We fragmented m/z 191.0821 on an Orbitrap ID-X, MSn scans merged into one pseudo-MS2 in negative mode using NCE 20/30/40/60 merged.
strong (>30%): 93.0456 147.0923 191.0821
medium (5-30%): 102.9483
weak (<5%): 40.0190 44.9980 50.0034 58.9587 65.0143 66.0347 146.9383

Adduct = [M-H]-
Neutral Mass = 192.0899
Formula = C10H12N2O2
Groups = carboxylic acid, pyridine, pyrrolidine
Smiles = c1cc(N2CCC(C(=O)O)C2)ccn1
